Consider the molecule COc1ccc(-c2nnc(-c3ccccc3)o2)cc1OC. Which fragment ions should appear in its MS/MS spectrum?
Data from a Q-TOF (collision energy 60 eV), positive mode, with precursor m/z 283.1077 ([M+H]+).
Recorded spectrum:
strong (>30%): 77.039 [C6H5+] 94.042 [C6H6O+]
medium (5-30%): 65.039 66.046 79.054 [C6H7+] 92.026 [C6H4O+] 107.013 109.065 [C7H9O+] 121.029 [C7H5O2+] 122.036 [C7H6O2+] 137.060 [C8H9O2+] 165.055
CCS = 165.8
